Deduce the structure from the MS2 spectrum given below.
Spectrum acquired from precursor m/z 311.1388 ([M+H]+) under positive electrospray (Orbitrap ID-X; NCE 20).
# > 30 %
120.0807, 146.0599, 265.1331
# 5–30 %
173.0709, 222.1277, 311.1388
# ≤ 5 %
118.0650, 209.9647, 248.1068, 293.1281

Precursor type [M+H]+; M(neutral) = 311.1388 - 1.0073 = 310.1315 Da.
Entry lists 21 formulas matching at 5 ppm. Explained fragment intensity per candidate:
C8H16F2N8O3 +0.6 ppm, 99%
C18H18N2O3 -0.7 ppm, 99%
C13H19ClN6O +2.1 ppm, 75%
C12H19N6O2P +2.6 ppm, 78%
C11H15FN8O2 +4.3 ppm, 78%
Fragment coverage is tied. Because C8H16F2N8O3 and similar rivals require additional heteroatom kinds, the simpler C18H18N2O3 is chosen (-0.7 ppm; RDBE 11).
Assign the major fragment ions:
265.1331 C17H17N2O+, loss of formic acid (or H2O + CO) (CH2O2)
248.1068 C17H14NO+, loss of CH5NO2
173.0709 C10H9N2O+, loss of C8H10O2
146.0599 C9H8NO+, loss of C9H11NO2
120.0807 C8H10N+, loss of C10H9NO3; phenylalanine immonium
Which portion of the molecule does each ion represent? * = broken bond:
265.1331 *C(Cc1ccccc1)NC(=O)N1CCc2ccccc21
173.0709 *C(*)NC(=O)N1CCc2ccccc21
146.0599 *C(=O)N1CCc2ccccc21
120.0807 *N1CCc2ccccc21
The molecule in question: N-(2,3-dihydro-1H-indol-1-ylcarbonyl)-L-phenylalanine (C18H18N2O3), SMILES O=C(O)C(Cc1ccccc1)NC(=O)N1CCc2ccccc21.
